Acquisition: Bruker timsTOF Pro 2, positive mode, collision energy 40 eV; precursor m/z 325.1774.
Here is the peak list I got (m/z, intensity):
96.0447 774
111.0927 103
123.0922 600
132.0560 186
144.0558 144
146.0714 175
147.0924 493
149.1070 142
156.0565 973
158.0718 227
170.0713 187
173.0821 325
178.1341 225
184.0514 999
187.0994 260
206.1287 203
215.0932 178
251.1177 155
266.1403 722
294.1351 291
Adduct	[M+H]+
Formula	C17H20N6O
Smiles	Cc1nn(C)c(C)c1C1C(Nc2ccc(C#N)cn2)CC(=O)N1C
Name	6-{[(2S,3R)-1-methyl-5-oxo-2-(1,3,5-trimethyl-1H-pyrazol-4-yl)pyrrolidin-3-yl]amino}pyridine-3-carbonitrile
